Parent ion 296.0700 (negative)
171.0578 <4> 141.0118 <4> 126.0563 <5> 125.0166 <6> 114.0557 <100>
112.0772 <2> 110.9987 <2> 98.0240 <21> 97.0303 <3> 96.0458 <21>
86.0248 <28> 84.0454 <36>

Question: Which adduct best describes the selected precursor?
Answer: [M-H]-
Question: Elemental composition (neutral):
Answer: C14H16ClNO4
Question: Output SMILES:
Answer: O=C(COCc1ccccc1Cl)NC1(C(=O)O)CCC1
Question: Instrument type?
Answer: Bruker timsTOF Pro 2
Question: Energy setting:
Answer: 40 eV
Question: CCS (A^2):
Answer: 237.8
